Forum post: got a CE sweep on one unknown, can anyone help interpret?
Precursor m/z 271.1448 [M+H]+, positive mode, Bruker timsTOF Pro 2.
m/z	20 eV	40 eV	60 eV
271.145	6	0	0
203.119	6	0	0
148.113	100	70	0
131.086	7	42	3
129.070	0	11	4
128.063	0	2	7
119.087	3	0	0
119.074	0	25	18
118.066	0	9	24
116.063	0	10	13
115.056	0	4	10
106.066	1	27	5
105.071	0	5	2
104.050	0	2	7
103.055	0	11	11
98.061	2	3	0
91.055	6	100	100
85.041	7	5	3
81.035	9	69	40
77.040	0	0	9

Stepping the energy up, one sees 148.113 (C10H14N+) lose its lead to 91.055 (C7H7+).
FRAGMENTS	148.113 C10H14N+; 131.086 C10H11+; 129.070 C10H9+; 119.074 C8H9N+; 118.066 C8H8N+; 116.063 C9H8+; 103.055 C8H7+; 91.055 C7H7+
FORMULA	C16H18N2O2
NAME	1-[(furan-2-yl)methyl]-3-[(1-phenylcyclopropyl)methyl]urea
SMILES	O=C(NCc1ccco1)NCC1(c2ccccc2)CC1
